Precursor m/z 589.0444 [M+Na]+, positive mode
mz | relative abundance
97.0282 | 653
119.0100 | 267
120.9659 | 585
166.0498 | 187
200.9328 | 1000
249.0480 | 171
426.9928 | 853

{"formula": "C15H24N2O17P2", "class": "Pyrimidine nucleotide sugars", "name": "UDP-D-glucose", "smiles": "O=c1ccn(C2OC(COP(=O)(O)OP(=O)(O)OC3OC(CO)C(O)C(O)C3O)C(O)C2O)c(=O)[nH]1", "reported_from": "Streptomyces hygroscopicus, Homo sapiens, among others", "instrument": "Orbitrap ID-X", "collision_energy": "NCE 15/20/60 merged"}
